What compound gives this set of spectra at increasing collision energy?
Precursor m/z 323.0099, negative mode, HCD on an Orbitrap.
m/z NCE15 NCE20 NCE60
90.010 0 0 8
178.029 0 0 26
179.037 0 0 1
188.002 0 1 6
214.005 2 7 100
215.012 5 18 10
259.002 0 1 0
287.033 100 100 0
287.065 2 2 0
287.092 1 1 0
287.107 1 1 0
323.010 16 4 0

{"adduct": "[M-H]-", "formula": "C13H10Cl2N4O2", "smiles": "CCOC(=O)c1nn(-c2ccc(Cl)cc2Cl)c(N)c1C#N"}
